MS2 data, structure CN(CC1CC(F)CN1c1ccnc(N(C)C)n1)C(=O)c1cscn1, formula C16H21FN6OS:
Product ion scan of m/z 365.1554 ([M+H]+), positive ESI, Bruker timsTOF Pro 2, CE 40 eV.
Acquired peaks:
tall, > 30 %: 203.1298	223.1362 [C11H16FN4+]. medium, 5–30 %: 111.9861 [C4H2NOS+]	122.0723	125.0177	151.0988	365.1561 [C16H22FN6OS+]. short, ≤ 5 %: 138.0908	162.0921	175.0983 [C9H11N4+]	177.1147	188.1061	189.1144	190.1220	207.0592 [C10H11N2OS+]	345.1492 [C16H21N6OS+].
CCS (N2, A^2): 186.3
